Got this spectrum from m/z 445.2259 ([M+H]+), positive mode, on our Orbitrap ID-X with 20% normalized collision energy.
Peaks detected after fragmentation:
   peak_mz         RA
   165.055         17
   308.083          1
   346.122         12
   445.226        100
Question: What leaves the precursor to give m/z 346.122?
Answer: C6H13N
Question: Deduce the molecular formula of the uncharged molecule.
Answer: C23H32N4O3S
Question: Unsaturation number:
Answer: 10
Question: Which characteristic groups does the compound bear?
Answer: amide, methoxy, tertiary amine, benzene ring, piperidine, piperazine, thiazole
Question: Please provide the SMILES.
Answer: COc1ccc(C(=O)N2CCN(c3nc(CN4CCC(C)CC4)cs3)CC2)c(OC)c1
Question: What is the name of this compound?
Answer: 1-(2,4-DIMETHOXYBENZOYL)-4-{4-[(4-METHYLPIPERIDIN-1-YL)METHYL]-1,3-THIAZOL-2-YL}PIPERAZINE
